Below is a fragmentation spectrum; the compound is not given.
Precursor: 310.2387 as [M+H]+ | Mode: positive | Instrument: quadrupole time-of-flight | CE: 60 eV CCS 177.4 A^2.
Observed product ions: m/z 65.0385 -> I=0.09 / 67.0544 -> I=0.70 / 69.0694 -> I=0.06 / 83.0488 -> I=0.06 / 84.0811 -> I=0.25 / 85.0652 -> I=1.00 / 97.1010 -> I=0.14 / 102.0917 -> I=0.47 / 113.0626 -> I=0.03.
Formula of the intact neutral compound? C18H31NO3
What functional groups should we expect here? amide
Proposed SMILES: CC1CCC(N(CC2CCCO2)C(=O)C2CCOCC2)CC1
